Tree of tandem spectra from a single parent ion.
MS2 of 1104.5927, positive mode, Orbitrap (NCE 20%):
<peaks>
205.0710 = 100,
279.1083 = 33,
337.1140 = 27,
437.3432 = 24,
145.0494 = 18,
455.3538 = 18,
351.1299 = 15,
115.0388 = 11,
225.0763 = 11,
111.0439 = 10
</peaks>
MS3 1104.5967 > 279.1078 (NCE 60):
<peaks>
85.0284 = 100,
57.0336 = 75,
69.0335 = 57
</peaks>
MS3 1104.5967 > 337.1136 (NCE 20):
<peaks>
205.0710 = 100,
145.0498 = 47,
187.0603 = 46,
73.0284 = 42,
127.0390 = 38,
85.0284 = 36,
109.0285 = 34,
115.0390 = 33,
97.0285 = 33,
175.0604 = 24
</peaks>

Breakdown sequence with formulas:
C54H90NO22+ -(C43H71NO14)-> C11H19O8+
C54H90NO22+ -(C41H69NO12)-> C13H21O10+
What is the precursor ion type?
[M+NH4]+
From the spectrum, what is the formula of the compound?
C54H86O22
Q: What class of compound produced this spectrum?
Lipids and lipid-like molecules > Prenol lipids > Terpene glycosides
What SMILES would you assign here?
CC(=O)OC1C(O)COC(OC2C(C)OC(OC3C(OC4C(OC5CCC6(C)C(CCC7(C)C6CC=C6C8CC(C)(C)CCC8(C(=O)O)CCC67C)C5(C)CO)OC(CO)C(O)C4O)OCC(O)C3O)C(O)C2O)C1O
